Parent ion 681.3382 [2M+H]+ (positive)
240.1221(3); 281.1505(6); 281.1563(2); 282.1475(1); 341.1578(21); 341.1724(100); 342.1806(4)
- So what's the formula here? C17H20N6O2
- Substructure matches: amide; methoxy; benzene ring; piperazine
- Identify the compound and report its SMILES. C1CN(C(=O)COC)CCN1c1nn2c(C)nnc2c2ccccc12
- Instrument: Bruker timsTOF Pro 2
- CE: stepped 20/40/60 eV
